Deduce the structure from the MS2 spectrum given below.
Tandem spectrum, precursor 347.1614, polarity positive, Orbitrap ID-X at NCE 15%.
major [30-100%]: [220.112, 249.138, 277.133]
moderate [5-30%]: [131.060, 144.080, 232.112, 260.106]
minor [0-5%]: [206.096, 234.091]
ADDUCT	[M+H]+
FORMULA	C19H18N6O
SMILES	O=C(NCCc1c[nH]c2ccccc12)C(c1ccccc1)n1cnnn1
NAME	EiM08-18158
